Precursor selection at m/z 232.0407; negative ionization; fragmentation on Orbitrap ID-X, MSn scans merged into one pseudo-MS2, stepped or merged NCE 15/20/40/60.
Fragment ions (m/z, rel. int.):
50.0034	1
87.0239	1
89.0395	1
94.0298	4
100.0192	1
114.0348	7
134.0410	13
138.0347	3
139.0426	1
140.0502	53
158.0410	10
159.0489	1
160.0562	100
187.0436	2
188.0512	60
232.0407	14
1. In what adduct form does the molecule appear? [M-H]-
2. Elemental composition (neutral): C12H8FNO3
3. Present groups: carboxylic acid, benzene ring, pyridine, aryl fluoride
4. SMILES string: O=C(O)c1ccc(=O)n(-c2cccc(F)c2)c1
5. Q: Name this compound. 1-(3-fluorophenyl)-6-oxo-1,6-dihydropyridine-3-carboxylic acid
